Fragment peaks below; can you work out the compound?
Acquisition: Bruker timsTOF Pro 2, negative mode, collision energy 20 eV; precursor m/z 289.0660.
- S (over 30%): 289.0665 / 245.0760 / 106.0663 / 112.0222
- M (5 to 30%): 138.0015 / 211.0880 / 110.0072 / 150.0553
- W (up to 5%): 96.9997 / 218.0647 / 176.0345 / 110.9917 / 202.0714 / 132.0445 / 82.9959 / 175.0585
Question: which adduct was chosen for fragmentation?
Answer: [M-H]-
Question: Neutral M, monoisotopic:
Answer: 290.0725
Question: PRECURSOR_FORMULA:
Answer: C14H13N2O3S-
Question: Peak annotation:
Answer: 245.0760 C13H13N2OS-, 138.0015 C6H4NOS-, 112.0222 C5H6NS-, 110.0072 C5H4NS-, 106.0663 C7H8N-
Question: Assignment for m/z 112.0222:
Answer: C5H6NS-
Question: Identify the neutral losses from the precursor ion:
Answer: CO2 (carbon dioxide) to 245.0760
Question: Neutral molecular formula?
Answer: C14H14N2O3S
Question: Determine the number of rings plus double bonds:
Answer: 9
Question: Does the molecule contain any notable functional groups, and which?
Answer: carboxylic acid, amide, benzene ring, thiazole
Question: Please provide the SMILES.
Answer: Cc1cc(NC(=O)CCc2cscn2)ccc1C(=O)O
